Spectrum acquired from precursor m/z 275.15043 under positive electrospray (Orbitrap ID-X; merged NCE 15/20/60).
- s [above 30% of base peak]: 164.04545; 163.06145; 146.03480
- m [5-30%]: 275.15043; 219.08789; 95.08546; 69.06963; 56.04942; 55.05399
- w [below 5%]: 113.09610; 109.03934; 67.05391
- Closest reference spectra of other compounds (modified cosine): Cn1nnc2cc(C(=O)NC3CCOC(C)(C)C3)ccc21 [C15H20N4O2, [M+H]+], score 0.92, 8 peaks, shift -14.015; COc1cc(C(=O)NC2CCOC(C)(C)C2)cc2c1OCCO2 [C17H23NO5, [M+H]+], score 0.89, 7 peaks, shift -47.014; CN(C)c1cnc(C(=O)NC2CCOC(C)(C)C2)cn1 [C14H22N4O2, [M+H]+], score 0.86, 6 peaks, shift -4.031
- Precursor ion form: [M+H]+
- Formula: C14H18N4O2
- Note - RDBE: 8
- Structure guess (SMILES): CC1(C)CC(NC(=O)c2cnn3cccnc23)CCO1
